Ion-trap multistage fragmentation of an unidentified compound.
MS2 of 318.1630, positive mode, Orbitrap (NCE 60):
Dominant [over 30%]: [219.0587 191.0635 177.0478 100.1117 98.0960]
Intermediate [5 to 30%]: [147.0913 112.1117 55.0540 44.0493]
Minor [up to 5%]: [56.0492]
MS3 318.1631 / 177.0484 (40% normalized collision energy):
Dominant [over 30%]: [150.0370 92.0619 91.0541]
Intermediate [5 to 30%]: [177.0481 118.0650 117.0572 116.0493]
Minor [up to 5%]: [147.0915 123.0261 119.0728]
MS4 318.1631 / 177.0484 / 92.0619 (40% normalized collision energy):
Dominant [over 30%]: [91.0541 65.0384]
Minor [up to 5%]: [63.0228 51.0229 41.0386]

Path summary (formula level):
C17H24N3OS+, minus C8H15NO gives C9H9N2S+
1. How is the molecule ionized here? [M+H]+
2. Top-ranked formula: C17H23N3OS
3. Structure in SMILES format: Cc1cc2nc(SCC(=O)N3CCCCCC3)[nH]c2cc1C
